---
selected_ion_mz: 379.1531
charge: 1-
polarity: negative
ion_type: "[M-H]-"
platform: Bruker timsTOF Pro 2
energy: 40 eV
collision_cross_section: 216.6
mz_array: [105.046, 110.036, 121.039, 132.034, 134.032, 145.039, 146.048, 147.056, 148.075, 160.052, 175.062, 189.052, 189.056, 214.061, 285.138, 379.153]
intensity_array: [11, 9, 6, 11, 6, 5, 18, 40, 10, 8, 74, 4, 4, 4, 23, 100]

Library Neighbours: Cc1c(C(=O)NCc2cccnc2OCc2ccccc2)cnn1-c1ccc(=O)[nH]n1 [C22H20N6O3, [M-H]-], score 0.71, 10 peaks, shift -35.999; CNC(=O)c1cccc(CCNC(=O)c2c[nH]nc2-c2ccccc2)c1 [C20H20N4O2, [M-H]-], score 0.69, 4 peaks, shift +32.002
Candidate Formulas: C19H20N6O3 (+1.8 ppm), C11H25ClN10OS (-4.8 ppm), C15H25F5O5 (-4.8 ppm), C20H29O3PS (+7.6 ppm); 101 CHNOPSFCl formulas within 10 ppm
Formula: C19H20N6O3
Fragments: 285.138 C15H17N4O2-, 175.062 C8H7N4O-, 160.052 C8H6N3O-, 148.075 C9H10NO-, 147.056 C8H7N2O-, 145.039 C8H5N2O-, 121.039 C6H5N2O-, 105.046 C6H5N2-
Groups: amide; pyridine; pyrazole
Smiles: Cc1c(C(=O)NCc2ccc(OCC3CC3)nc2)cnn1-c1ccc(=O)[nH]n1
